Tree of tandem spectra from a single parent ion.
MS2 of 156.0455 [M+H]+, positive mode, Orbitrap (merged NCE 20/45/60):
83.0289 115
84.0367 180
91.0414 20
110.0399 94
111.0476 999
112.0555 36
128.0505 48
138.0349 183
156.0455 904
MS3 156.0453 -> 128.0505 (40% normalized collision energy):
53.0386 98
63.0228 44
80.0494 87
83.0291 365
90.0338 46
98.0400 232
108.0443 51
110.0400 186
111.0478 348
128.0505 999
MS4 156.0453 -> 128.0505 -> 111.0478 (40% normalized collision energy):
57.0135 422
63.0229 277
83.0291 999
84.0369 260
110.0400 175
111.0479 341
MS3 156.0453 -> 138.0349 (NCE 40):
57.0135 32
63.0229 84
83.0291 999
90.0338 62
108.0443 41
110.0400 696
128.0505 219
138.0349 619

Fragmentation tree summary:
C7H7FNO2+ -(CO)-> C6H7FNO+ -(HO)-> C6H6FN+
C7H7FNO2+ -(H2O)-> C7H5FNO+
Formula: C7H6FNO2
Smiles: O=C(O)Cc1cncc(F)c1
Name: 2-(5-Fluoropyridin-3-yl)acetic acid
